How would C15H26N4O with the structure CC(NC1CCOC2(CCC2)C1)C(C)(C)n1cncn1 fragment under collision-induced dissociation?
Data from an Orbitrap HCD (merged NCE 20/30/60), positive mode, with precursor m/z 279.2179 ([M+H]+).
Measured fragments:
Big peaks [> 30 %]	210.1853
Mid-size peaks [5–30 %]	55.0543 67.0543 86.0964 95.0855 112.1122 142.1226 166.1590 279.2182
Small peaks [≤ 5 %]	56.0496 69.0699 71.0491 79.0542 125.0959
